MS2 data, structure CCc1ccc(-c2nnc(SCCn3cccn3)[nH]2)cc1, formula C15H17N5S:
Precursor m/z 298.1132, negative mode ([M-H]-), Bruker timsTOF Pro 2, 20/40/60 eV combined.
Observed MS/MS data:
204.060|100, 230.076|87, 298.113|38, 172.088|10, 67.030|6, 203.052|2.
CCS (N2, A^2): 177.2
